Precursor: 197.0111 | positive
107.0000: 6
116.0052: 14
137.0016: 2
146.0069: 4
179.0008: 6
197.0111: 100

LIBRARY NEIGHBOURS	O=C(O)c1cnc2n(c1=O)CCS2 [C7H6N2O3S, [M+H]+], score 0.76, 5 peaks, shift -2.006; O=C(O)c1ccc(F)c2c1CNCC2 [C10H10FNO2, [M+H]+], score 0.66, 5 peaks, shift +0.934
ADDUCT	[M+H]+
NEUTRAL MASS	196.0040
CANDIDATE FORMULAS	C7H5N2O3P (+0.2 ppm), C8H5ClN2O2 (-0.7 ppm), C4H3F3N4S (+3.9 ppm); 5 CHNOPSFCl formulas within 5 ppm
FORMULA	C8H5ClN2O2
SMILES	n1c(C(=O)O)cc2c(Cl)cccn12
INSTRUMENT	Orbitrap ID-X
COLLISION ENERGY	NCE 20
